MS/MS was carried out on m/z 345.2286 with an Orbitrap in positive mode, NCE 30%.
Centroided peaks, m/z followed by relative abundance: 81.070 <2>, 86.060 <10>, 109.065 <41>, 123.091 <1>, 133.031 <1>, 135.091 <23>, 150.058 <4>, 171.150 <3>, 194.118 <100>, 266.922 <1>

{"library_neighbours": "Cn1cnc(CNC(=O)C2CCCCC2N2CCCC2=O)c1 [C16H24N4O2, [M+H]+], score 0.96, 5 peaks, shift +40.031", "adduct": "[M+H]+", "formula": "C19H28N4O2", "fragments": "194.118 C11H16NO2+; 135.091 C8H11N2+; 109.065 C7H9O+; 86.060 C4H8NO+", "smiles": "C1(c2cc(CNC(=O)C3CCCCC3N3CCCC3=O)n(C)n2)CC1"}
